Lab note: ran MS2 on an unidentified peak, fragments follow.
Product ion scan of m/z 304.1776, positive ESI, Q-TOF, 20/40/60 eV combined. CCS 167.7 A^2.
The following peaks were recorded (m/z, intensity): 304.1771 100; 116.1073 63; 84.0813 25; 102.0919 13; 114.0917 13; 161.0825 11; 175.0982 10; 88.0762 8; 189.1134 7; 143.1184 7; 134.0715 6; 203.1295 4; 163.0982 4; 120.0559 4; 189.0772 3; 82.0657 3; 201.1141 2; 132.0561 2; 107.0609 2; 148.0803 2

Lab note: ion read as [M+H]+, so M = 304.1776 - 1.0073 = 303.1703 Da.
14 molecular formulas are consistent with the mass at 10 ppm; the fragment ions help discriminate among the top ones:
C15H21N5O2 +2.6 ppm, 99%
C13H26N3O3P -2.8 ppm, 93%
C14H26ClN3O2 -3.4 ppm, 92%
C14H25NO6 +7.0 ppm, 88%
C10H19F2N9 -9.3 ppm, 83%
Formula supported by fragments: C15H21N5O2, +2.6 ppm, RDBE 8.
How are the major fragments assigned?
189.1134 C10H13N4+, loss of C5H9NO2
175.0982 C9H11N4+, loss of C6H11NO2
161.0825 C8H9N4+, loss of C7H13NO2
143.1184 C7H15N2O+, loss of C8H7N3O
116.1073 C6H14NO+, loss of C9H8N4O
114.0917 C6H12NO+, loss of C9H10N4O
102.0919 C5H12NO+, loss of C10H10N4O
88.0762 C4H10NO+, loss of C11H12N4O
84.0813 C5H10N+, loss of C10H12N4O2
Observed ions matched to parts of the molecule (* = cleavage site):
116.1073 *CCCN(*)CCOC
114.0917 *CCCN(*)CCOC
102.0919 *CCN(*)CCOC
88.0762 *CN(*)CCOC
The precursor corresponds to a C15H21N5O2 species with structure COCCN1CCCN(c2nccn3nc(C)cc23)CC1=O.
